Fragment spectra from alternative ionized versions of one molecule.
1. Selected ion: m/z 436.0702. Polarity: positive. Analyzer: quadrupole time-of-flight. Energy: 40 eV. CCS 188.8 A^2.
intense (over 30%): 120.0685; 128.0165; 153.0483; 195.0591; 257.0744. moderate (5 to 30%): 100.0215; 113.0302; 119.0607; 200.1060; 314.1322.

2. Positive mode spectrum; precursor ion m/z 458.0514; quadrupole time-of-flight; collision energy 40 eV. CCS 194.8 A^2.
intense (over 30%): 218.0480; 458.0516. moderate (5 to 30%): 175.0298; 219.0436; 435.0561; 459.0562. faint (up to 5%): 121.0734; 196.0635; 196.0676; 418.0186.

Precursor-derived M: 435.0629 from 436.0702 as [M+H]+, 435.0622 from 458.0514 as [M+Na]+.
{"formula": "C19H22BrN3O2S", "fragments": "from the [M+H]+ precursor, 314.1322 C17H20N3OS+, 257.0744 C14H13N2OS+, 195.0591 C9H11N2OS+, 153.0483 C7H9N2S+, 100.0215 C4H6NS+", "smiles": "CC(=O)N(c1nc(CN2CC(C)Oc3cc(C)c(Br)cc32)cs1)C1CC1"}
